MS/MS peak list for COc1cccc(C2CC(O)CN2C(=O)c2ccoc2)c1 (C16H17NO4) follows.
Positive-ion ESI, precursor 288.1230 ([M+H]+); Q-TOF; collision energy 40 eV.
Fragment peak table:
strong (>30%): 144.058 [C10H8O+] 95.013 [C5H3O2+]
medium (5-30%): 159.081 [C11H11O+] 127.055 [C10H7+]
weak (<5%): 129.070 [C10H9+] 116.063 [C9H8+]
CCS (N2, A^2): 163.7
